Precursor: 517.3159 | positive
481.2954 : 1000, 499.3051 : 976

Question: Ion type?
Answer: [M+H]+
Question: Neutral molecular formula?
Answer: C30H44O7
Question: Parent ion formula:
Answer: C30H45O7+
Question: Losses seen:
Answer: H2O (water) to 499.3051; H4O2 (two waters) to 481.2954
Question: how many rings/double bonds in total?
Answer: 9
Question: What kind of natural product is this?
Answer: Terpenoids > Triterpenoids
Question: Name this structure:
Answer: Ganoderic acid B
Question: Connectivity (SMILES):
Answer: CC(CC(=O)CC(C)C1CC(=O)C2(C)C3=C(C(=O)CC12C)C1(C)CCC(O)C(C)(C)C1CC3O)C(=O)O
Question: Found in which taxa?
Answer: Ganoderma lucidum, Ganoderma sinense
Question: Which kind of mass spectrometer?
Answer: Orbitrap ID-X
Question: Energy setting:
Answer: NCE 20%
